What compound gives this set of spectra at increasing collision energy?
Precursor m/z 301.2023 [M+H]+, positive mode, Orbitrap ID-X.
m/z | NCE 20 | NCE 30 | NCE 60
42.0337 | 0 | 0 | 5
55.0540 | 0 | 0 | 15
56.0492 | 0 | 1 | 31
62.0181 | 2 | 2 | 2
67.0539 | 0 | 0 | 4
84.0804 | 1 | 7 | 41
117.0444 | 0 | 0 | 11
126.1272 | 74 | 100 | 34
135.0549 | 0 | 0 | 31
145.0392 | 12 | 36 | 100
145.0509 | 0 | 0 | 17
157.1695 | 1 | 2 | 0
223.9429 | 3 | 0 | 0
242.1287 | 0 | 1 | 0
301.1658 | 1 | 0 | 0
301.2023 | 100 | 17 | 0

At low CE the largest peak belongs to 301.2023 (C17H25N4O+); by high CE, 145.0392 (C8H5N2O+) is largest.
Fragments	145.0392 C8H5N2O+, 126.1272 C8H16N+, 117.0444 C7H5N2+, 84.0804 C5H10N+, 56.0492 C3H6N+, 55.0540 C4H7+
Formula	C17H24N4O
Smiles	CC(C)N1CCC(N(C)C(=O)c2cnc3[nH]ccc3c2)CC1
